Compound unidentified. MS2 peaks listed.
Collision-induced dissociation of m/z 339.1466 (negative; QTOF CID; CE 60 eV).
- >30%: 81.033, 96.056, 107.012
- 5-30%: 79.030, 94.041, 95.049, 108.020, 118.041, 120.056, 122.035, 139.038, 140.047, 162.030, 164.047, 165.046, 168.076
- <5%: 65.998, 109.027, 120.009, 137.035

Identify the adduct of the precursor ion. [M-H]-. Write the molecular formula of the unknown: C18H20N4O3. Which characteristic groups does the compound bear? ester, amide, aniline nitrogen, benzene ring, pyrazole, alkyne. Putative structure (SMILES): C#Cc1cccc(N(C)CC(=O)Nc2c(C(=O)OCC)cnn2C)c1. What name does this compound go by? ethyl 5-{2-[(3-ethynylphenyl)(methyl)amino]acetamido}-1-methyl-1H-pyrazole-4-carboxylate.
